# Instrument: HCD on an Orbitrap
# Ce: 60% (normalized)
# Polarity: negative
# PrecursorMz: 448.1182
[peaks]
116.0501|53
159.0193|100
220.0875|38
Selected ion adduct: [M+Cl]-
Which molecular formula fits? C23H19N5O3
Substructure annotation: amide; methoxy; carbamate; benzene ring; pyridine; pyrazole
Deduced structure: COC(=O)Nc1ccc(NC(=O)c2cn(-c3ccccc3)nc2-c2cccnc2)cc1
